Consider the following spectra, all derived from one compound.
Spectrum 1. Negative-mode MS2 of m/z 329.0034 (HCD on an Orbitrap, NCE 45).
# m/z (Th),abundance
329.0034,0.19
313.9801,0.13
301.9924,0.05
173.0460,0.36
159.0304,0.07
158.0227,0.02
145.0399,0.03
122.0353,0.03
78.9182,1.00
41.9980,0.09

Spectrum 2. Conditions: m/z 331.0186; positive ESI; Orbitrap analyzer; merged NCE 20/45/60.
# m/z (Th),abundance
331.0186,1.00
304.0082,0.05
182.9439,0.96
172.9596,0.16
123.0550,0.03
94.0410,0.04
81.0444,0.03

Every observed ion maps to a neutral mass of 330.0107 from 329.0034 as [M-H]-; 330.0113 from 331.0186 as [M+H]+.
Which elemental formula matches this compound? C14H11BrN4O
Which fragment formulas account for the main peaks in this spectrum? from the [M-H]- precursor, 313.9801 C13H7BrN4O-, 173.0460 C8H5N4O-, 159.0304 C7H3N4O-, 78.9182 Br-, 41.9980 CNO-
Output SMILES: n1c(C)cc2ncc(NC(=O)c3cccc(Br)c3)cn12
